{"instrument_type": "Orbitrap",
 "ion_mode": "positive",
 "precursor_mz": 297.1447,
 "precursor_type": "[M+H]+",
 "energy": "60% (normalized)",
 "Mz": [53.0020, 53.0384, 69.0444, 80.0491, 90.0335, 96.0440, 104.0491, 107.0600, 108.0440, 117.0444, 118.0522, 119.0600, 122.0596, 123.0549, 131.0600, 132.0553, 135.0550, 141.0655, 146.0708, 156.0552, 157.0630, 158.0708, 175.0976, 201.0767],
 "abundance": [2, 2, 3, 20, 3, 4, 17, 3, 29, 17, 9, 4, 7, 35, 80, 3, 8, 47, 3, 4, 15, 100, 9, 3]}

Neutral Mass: 296.1386
Formula: C15H16N6O
Groups: amide; pyridine; imidazole; pyrazole
Smiles: CCc1cc(C(=O)NCc2cccnc2-n2ccnc2)n[nH]1
